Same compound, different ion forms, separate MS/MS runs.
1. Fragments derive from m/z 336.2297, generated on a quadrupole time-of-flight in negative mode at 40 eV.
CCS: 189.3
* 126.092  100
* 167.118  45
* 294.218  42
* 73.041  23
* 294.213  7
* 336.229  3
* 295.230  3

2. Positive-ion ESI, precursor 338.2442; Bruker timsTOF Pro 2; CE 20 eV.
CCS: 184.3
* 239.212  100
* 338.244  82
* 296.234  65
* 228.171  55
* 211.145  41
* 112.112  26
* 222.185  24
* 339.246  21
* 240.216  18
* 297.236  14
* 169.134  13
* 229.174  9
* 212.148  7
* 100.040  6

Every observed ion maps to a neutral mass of 337.2370 from 336.2297 as [M-H]-; 337.2369 from 338.2442 as [M+H]+.
Q: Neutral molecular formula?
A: C18H31N3O3
Q: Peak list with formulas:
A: from the [M+H]+ precursor, 296.234 C16H30N3O2+; 239.212 C14H27N2O+; 228.171 C11H22N3O2+; 211.145 C11H19N2O2+; 112.112 C7H14N+
Q: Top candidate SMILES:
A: CC(=O)NCC(=O)NCC1CCC(NC(=O)CC2CCCC2)CC1
